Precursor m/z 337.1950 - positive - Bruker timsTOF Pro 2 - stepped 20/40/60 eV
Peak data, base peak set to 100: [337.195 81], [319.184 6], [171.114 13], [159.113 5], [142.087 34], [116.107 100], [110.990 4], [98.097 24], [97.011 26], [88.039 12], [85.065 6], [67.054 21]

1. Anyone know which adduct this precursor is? [M+H]+
2. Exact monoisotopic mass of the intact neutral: 336.1871
3. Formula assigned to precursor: C18H29N2O2S+
4. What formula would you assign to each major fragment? 142.087 C7H12NO2+, 116.107 C6H14NO+, 97.011 C5H5S+
5. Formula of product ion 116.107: C6H14NO+
6. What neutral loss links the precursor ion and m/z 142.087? C11H17NS
7. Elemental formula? C18H28N2O2S
8. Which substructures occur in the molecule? alcohol, urea, thiophene
9. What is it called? 3-[(3-hydroxycyclobutyl)methyl]-3-methyl-1-{[1-(thiophen-2-yl)cyclohexyl]methyl}urea
10. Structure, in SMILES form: C1CCCCC1(CNC(=O)N(C)CC1CC(O)C1)c1cccs1
